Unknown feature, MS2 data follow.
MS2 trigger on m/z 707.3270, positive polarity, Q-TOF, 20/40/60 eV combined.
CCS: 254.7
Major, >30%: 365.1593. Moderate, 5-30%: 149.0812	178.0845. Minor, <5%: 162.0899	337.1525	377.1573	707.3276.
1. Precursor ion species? [2M+Na]+
2. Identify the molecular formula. C18H22N4O3
3. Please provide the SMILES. O=C(O)CCC1CCCCN1C(=O)Cn1cc(-c2ccccc2)nn1
4. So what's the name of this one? 3-{1-[2-(4-phenyl-1H-1,2,3-triazol-1-yl)acetyl]piperidin-2-yl}propanoic acid
